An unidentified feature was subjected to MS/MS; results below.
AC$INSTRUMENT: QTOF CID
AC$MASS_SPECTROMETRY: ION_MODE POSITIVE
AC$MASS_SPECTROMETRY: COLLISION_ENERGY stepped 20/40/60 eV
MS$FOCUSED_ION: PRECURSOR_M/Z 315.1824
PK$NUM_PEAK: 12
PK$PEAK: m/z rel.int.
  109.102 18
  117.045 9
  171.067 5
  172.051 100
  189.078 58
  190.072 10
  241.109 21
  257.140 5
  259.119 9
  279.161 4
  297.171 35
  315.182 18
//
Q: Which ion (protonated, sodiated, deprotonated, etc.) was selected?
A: [M+H]+
Q: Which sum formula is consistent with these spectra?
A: C17H22N4O2
Q: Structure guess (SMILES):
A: CC1(C)CC(NC(=O)c2ncn(-c3ccccc3)n2)C(C)(C)O1
